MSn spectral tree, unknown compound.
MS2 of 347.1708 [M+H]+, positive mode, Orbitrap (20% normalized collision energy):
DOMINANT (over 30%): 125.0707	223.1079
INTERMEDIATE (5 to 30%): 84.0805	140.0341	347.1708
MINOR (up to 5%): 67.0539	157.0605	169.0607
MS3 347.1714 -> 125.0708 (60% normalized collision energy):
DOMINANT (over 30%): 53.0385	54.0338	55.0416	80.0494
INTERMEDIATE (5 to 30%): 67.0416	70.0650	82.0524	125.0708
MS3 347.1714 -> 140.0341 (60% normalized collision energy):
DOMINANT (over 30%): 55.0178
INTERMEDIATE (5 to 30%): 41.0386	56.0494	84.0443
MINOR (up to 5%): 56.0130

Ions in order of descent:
C17H23N4O4+ -(C11H14N2O3)-> C6H9N2O+
C17H23N4O4+ -(C11H17N3O)-> C6H6NO3+
{"formula": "C17H22N4O4", "smiles": "CCc1cnc(OC2CCN(C(=O)CN3C(=O)CCC3=O)CC2)nc1"}
